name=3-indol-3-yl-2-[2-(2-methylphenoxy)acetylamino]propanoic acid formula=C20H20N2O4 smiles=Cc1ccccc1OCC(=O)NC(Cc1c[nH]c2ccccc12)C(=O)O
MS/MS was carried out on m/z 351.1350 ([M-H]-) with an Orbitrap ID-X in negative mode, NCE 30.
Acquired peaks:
strong (>30%): 107.0493 [C7H7O-] 114.0187 [C4H4NO3-]
medium (5-30%): 203.0811 [C11H11N2O2-] 222.0754 [C11H12NO4-] 164.0704 [C9H10NO2-] 157.0758 [C10H9N2-] 116.0496 [C8H6N-] 243.0754 [C13H11N2O3-] 120.0809 [C8H10N-]
weak (<5%): 41.9979 [CNO-] 351.1330 [C20H19N2O4-] 106.0653 [C7H8N-] 199.0858 [C12H11N2O-] 70.0291 [C3H4NO-] 113.0109 [C4H3NO3-] 72.0083 [C2H2NO2-]
